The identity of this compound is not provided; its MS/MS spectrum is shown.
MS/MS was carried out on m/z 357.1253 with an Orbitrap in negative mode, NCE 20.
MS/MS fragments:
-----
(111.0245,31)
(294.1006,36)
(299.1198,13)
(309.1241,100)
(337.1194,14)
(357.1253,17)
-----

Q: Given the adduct [M-H]-, what is the neutral mass? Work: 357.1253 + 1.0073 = 358.1326 Da.
formula_candidates=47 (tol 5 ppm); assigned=C19H19FN2O4; error=-0.9 ppm; rdbe=11
Assigned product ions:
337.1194 C19H17N2O4-, loss of hydrogen fluoride (FH)
309.1241 C18H17N2O3-, loss of CHFO
299.1198 C17H16FN2O2-, loss of C2H2O2
294.1006 C17H14N2O3-, loss of C2H4FO
Fragment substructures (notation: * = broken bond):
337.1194 *c1ccccc1OCC(=O)Nc1ccc(OC)c(N2CCCC2=O)c1
309.1241 *c1ccccc1OCC(=O)Nc1ccc(*)c(N2CCCC2=O)c1
Final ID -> COc1ccc(NC(=O)COc2ccccc2F)cc1N1CCCC1=O | C19H19FN2O4
